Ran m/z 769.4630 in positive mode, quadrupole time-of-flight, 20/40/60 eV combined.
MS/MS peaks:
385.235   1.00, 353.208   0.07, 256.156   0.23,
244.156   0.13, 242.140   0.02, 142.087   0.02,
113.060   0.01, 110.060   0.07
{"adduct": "[2M+H]+", "formula": "C20H28N6O2", "rdbe": "10", "smiles": "COCC1(C(=O)N2CCC(c3nccc(-c4cnn(C)c4)n3)CC2)CCNC1"}
